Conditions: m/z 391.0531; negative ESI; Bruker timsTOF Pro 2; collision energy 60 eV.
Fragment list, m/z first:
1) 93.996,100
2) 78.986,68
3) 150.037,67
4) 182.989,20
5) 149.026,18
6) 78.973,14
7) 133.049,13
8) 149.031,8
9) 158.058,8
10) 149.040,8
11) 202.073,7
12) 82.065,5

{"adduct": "[M-H]-", "neutral_mass": "392.0609", "formula": "C15H18ClFN2O5S", "rdbe": "7", "smiles": "CS(=O)(=O)N1CCC(N(CC(=O)O)C(=O)c2ccc(F)cc2Cl)CC1"}
